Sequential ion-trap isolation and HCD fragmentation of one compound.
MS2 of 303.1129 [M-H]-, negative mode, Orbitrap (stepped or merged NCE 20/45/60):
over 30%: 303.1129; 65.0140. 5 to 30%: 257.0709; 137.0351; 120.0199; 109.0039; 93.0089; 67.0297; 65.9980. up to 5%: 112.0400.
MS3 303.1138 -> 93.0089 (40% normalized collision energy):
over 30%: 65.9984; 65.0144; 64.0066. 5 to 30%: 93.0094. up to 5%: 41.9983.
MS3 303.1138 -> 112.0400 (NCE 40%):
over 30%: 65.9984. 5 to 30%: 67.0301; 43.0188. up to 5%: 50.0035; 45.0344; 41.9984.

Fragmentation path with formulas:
C11H19N4O4S- -(C7H18N2O3S)-> C4HN2O-
{"formula": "C11H20N4O4S", "smiles": "CCOC(=O)c1cn[nH]c1S(=O)(=O)NCCN(C)CC"}
